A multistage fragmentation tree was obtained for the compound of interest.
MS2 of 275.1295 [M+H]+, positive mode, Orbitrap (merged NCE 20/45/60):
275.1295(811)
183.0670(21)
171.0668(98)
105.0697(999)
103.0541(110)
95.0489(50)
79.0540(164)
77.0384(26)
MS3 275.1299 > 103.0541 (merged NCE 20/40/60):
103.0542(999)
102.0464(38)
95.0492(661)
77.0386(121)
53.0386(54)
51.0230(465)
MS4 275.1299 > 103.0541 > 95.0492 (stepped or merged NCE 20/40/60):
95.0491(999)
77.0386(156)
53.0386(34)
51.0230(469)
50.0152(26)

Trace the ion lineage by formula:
C17H15N4+ -(C9H8N4)-> C8H7+
Formula:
C17H14N4
Tentative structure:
N#Cc1ccc2ncnc(NCCc3ccccc3)c2c1
Assigned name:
Senexin A
